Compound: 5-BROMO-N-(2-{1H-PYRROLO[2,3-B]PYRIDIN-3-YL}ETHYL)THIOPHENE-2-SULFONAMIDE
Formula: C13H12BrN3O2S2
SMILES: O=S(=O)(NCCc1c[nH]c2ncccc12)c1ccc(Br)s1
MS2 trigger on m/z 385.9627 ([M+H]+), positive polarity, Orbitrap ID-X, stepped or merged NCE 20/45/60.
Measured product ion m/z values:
Major, over 30%: 132.0681 [C8H8N2+]	145.0758 [C9H9N2+]	385.9625 [C13H13BrN3O2S2+]
Moderate, 5 to 30%: 104.0493	131.0603 [C8H7N2+]	133.0759 [C8H9N2+]	160.0868 [C9H10N3+]	161.0946 [C9H11N3+]
Minor, up to 5%: 118.0650	144.0682 [C9H8N2+]	224.8676 [C4H2BrO2S2+]
